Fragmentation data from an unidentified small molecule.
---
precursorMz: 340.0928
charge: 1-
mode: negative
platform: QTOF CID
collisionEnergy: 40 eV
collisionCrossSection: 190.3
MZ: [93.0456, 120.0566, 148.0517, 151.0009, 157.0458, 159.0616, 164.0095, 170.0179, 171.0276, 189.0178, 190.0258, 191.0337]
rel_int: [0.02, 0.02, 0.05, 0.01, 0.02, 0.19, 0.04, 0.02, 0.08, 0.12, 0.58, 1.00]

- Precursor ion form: [M-H]-
- Candidate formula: C18H16FN3OS
- Structure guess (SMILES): C(=O)(NCc1ccnc(C)n1)c1cc(-c2ccc(F)cc2)c(C)s1
